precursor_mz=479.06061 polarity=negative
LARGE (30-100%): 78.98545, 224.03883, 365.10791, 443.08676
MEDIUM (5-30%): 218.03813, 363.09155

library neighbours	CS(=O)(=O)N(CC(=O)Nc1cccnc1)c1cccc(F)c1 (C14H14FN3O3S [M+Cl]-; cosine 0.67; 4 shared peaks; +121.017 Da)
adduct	[M+Cl]-
formula	C22H21ClN2O4S
smiles	CC(C(=O)Nc1cc(Cl)ccc1Oc1ccccc1)N(c1ccccc1)S(C)(=O)=O
instrument	Orbitrap ID-X
collision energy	20% (normalized)
